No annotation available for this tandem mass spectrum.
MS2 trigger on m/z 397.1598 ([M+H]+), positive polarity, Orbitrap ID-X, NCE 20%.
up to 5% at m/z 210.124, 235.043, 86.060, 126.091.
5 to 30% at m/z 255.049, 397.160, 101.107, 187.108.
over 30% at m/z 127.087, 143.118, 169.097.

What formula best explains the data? C17H19F3N6O2. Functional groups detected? amide, urea, pyridine, piperazine, pyrazole, trifluoromethyl. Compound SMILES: CC(=O)N1CCN(C(=O)Nc2ccn(-c3ncccc3C(F)(F)F)n2)C(C)C1.
